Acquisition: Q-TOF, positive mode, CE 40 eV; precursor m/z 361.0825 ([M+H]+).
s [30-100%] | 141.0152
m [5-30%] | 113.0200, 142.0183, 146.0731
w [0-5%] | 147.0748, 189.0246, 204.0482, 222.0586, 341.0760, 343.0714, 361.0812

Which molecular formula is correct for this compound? C18H14F2N2O2S. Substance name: 2,4-difluoro-N-[4-(4-methoxyphenyl)-5-methyl-1,3-thiazol-2-yl]benzamide. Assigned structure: COc1ccc(-c2nc(NC(=O)c3ccc(F)cc3F)sc2C)cc1.
